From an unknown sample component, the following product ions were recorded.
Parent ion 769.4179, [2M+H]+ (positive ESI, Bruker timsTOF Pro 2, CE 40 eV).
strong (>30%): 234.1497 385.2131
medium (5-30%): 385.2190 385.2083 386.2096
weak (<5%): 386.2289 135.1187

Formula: C22H28N2O4
Smiles: C(=O)(CCNC(=O)C12CC3CC(CC(C3)C1)C2)Nc1cccc(C(=O)OC)c1
